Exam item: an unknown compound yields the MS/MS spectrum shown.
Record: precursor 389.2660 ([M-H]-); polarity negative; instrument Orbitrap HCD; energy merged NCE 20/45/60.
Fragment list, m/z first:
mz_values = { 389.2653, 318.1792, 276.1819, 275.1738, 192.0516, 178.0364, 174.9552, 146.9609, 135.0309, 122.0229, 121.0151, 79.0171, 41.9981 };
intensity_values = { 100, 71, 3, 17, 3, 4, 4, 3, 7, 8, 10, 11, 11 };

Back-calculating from [M-H]-, 389.2660 + 1.0073 yields a neutral mass of 390.2733 Da.
13 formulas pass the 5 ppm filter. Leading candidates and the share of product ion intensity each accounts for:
C15H35ClN10 -0.5 ppm, 72%
C20H42N2OS2 -1.5 ppm, 69%
C20H34N6O2 -2.7 ppm, 96%
Fragment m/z 41.9981 (CNO-) is derivable from C20H34N6O2 only; C15H35ClN10 lacks the atoms for it.
Highest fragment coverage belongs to C20H34N6O2, which deviates by -2.7 ppm and has RDBE 7.
Fragment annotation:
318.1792 C15H22N6O2-, loss of C5H11
192.0516 C7H6N5O2-, loss of C13H27N
178.0364 C6H4N5O2-, loss of C14H29N
135.0309 C5H3N4O-, loss of C15H30N2O
41.9981 CNO-, loss of C19H33N5O; cyanate
Likely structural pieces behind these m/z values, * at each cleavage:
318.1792 *Oc1nc(N)c2[nH]c(=O)n(CCCCCN3CCCCC3)c2n1
178.0364 *Cn1c(=O)[nH]c2c(N)nc(O*)nc21
Output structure CCCC(C)Oc1nc(N)c2[nH]c(=O)n(CCCCCN3CCCCC3)c2n1, formula C20H34N6O2.
